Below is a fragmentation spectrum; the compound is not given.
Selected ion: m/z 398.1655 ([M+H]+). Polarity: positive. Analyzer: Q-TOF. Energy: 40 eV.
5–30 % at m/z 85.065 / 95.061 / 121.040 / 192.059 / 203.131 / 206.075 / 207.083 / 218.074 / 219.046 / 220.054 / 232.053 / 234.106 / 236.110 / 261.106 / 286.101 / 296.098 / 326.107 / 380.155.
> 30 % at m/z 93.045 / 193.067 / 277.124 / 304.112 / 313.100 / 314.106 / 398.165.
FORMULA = C20H23N5O2S
SMILES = Cc1cnc(C(=O)Nc2nc(-c3cc(C)n(CC4CCCO4)c3C)cs2)cn1
